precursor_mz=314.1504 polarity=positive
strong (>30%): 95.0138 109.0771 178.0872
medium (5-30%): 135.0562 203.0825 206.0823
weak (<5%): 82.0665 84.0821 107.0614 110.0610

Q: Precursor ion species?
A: [M+H]+
Q: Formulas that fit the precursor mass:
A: C17H19N3O3 (+1.5 ppm), C14H20FN3O4 (-2.1 ppm), C10H24FN5OS2 (+8.0 ppm); 34 CHNOPSFCl formulas within 10 ppm
Q: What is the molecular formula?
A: C17H19N3O3
Q: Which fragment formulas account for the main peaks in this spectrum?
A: 206.0823 C11H12NO3+; 203.0825 C11H11N2O2+; 178.0872 C10H12NO2+; 135.0562 C7H7N2O+; 110.0610 C6H8NO+; 109.0771 C6H9N2+; 95.0138 C5H3O2+
Q: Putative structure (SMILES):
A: Cc1ncccc1NC(=O)C1CCCCN1C(=O)c1ccco1
Q: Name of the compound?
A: 1-(furan-2-carbonyl)-N-(2-methylpyridin-3-yl)piperidine-2-carboxamide
Q: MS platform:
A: Bruker timsTOF Pro 2
Q: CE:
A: 40 eV
Q: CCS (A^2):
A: 175.3
